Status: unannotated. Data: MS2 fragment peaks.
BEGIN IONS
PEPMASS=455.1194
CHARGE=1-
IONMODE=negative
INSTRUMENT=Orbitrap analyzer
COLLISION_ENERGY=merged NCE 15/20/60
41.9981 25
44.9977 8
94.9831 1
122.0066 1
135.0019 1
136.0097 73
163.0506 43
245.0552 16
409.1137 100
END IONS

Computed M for [M+HCOO]-: 455.1194 - 44.9982 = 410.1212
Taking C21H19FN4O2S from the 100 candidates at 5 ppm (-0.2 ppm error, RDBE 14).
Interpreting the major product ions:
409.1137 C21H18FN4O2S-, loss of formic acid from the adduct (CH2O2)
245.0552 C13H10FN2S-, loss of C9H10N2O4
163.0506 C8H7N2O2-, loss of C14H13FN2O2S
136.0097 C6H4N2S-, loss of C16H16FN2O4
41.9981 CNO-, loss of C21H20FN3O3S; cyanate
With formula C21H19FN4O2S, the structure that explains the spectrum is Cc1nn(Cc2ccc(F)cc2)c2sc(C(=O)NCCc3ccc(=O)[nH]c3)cc12.
